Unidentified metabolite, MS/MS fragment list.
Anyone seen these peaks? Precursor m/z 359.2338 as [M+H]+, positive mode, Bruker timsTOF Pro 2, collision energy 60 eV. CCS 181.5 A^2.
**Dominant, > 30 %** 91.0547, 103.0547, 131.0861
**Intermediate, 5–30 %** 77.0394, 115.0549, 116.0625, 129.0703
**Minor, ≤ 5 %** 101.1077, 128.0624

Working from [M+H]+: M = 359.2338 - 1.0073 = 358.2265 Da.
10 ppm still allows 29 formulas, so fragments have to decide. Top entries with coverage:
C21H30N2O3 +2.5 ppm, 97%
C19H27FN6 -4.5 ppm, 97%
C26H30O -8.8 ppm, 96%
C17H26N8O +10.0 ppm, 97%
C21H30N2O3 or C19H27FN6? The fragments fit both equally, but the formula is C21H30N2O3 (+2.5 ppm, RDBE 8).
Going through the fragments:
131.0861 C10H11+, loss of C11H20N2O3
129.0703 C10H9+, loss of C11H22N2O3
116.0625 C9H8+, loss of C12H23N2O3
103.0547 C8H7+, loss of C13H24N2O3
91.0547 C7H7+, loss of C14H24N2O3
Substructures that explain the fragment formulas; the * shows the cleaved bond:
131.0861 *C1(c2ccccc2)CCC1
129.0703 *C1(c2ccccc2)CCC1
These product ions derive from O(CC(C)C)C(=O)N1CCCN(C(=O)C2(c3ccccc3)CCC2)CC1, molecular formula C21H30N2O3.
